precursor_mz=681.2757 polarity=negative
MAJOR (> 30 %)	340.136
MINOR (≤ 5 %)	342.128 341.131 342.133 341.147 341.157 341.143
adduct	[2M-H]-
neutral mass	341.1409
formula	C15H23N3O4S
instrument	Bruker timsTOF Pro 2
collision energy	20 eV
ccs	245.9
